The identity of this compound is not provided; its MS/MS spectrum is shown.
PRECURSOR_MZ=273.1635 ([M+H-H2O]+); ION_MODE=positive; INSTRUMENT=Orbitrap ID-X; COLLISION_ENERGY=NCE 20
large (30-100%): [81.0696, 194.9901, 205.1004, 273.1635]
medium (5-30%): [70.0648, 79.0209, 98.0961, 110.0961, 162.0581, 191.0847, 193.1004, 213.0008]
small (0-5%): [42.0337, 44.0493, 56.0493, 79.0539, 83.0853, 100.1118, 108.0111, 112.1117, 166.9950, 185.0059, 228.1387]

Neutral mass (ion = [M+H-H2O]+): 273.1635 + 17.0033 = 290.1668 Da.
Mass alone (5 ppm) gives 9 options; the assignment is C13H26N2O3S, error +1.3 ppm, RDBE 2.
With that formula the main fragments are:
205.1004 C8H17N2O2S+, loss of C5H8
193.1004 C7H17N2O2S+, loss of C6H8
110.0961 C7H12N+, loss of C6H13NO2S
98.0961 C6H12N+, loss of C7H13NO2S
81.0696 C6H9+, loss of C7H16N2O2S
Annotated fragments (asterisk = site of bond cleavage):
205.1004 *CN(C)S(=O)(=O)N1CCC(C)CC1
193.1004 *N(C)S(=O)(=O)N1CCC(C)CC1
110.0961 *N(C)CC1(*)CCCC1
98.0961 *N1CCC(C)CC1
Confirmed: CC1CCN(S(=O)(=O)N(C)CC2(O)CCCC2)CC1 (C13H26N2O3S).
